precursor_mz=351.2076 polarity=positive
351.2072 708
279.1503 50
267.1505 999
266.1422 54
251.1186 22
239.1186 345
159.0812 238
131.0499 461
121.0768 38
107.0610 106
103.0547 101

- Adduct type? [M+H]+
- Possible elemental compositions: C9H25F3N8O3 (+0.4 ppm), C22H26N2O2 (+2.6 ppm), C19H27F5 (-8.5 ppm); 32 CHNOPSFCl formulas within 10 ppm
- Best-fit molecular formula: C22H26N2O2
- Structure, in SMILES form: O=C(Nc1ccc(NC2CCOCC2)cc1)c1ccc(C2CCC2)cc1
- Which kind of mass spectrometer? Bruker timsTOF Pro 2
- CE: stepped 20/40/60 eV
- CCS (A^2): 202.7
